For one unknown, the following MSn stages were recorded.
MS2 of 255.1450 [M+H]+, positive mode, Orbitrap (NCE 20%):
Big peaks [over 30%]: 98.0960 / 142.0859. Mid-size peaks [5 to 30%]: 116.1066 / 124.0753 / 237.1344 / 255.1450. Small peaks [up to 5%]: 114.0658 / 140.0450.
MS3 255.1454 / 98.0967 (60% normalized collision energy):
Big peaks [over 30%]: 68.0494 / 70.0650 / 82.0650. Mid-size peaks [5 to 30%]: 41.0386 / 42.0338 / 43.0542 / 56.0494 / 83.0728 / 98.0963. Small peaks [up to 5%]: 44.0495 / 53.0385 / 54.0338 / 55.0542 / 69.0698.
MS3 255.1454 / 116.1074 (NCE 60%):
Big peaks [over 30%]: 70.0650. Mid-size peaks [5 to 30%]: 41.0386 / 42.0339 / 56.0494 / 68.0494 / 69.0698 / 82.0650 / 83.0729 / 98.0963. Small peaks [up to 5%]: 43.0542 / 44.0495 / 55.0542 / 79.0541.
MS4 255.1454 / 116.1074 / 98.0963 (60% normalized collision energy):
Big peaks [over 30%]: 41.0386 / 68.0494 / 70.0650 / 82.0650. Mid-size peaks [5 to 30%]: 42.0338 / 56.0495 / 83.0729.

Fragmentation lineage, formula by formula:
C11H19N4O3+, minus C5H7N3O3 gives C6H12N+
C11H19N4O3+, minus C5H5N3O2 gives C6H14NO+, minus H2O gives C6H12N+
Which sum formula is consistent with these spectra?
C11H18N4O3
Report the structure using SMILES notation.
Cc1nc(CNC(=O)N2CCCC(C)(O)C2)no1
